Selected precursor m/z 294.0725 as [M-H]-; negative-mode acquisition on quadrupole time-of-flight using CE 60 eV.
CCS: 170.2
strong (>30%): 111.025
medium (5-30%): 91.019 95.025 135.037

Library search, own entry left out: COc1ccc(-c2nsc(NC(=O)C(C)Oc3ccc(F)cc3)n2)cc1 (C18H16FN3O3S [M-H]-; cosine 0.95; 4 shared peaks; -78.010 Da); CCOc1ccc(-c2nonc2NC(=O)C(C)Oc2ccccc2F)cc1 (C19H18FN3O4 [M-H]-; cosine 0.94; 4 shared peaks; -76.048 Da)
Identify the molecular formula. C13H14FN3O2S
Putative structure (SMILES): CCc1nnc(NC(=O)C(C)Oc2ccc(F)cc2)s1
